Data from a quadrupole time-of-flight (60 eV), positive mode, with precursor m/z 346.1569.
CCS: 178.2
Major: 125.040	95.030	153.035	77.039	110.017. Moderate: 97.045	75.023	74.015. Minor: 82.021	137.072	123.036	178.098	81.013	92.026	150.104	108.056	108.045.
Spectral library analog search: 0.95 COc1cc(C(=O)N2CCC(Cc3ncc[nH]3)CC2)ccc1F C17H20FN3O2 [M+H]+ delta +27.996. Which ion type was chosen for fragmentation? [M+H]+. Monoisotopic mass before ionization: 345.1489. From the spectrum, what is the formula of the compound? C18H20FN3O3. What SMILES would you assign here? COc1ccc(N2CCN(C(=O)c3ccc(F)c(OC)c3)CC2)nc1.
